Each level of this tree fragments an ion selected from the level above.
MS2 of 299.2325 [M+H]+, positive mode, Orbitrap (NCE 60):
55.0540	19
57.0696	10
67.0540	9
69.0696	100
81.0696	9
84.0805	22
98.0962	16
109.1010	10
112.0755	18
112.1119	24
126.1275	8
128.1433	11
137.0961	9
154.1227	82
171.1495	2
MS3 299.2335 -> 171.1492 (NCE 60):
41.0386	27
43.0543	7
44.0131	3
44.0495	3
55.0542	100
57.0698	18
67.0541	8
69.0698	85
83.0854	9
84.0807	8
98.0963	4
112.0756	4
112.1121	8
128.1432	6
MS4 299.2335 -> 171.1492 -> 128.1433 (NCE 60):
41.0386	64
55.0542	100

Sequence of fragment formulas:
C16H31N2O3+ -(C7H12O2)-> C9H19N2O+ -(CHNO)-> C8H18N+
- Anyone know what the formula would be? C16H30N2O3
- Structure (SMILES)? CC1(C)CCCN(C(=O)NCCC2(O)CCOCC2)CC1
